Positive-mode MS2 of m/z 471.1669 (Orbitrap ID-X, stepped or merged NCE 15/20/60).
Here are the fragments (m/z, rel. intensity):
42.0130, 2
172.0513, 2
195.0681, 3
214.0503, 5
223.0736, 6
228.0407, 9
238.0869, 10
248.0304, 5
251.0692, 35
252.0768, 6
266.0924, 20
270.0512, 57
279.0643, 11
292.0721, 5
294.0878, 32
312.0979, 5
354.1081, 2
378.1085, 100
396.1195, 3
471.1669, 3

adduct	[M+H]+
formula	C26H22N4O5
rdbe	18
smiles	COc1ccc(C2CC(c3c(O)cc(C)oc3=O)=Nc3c(C(=O)Nc4ccccc4)cnn32)cc1
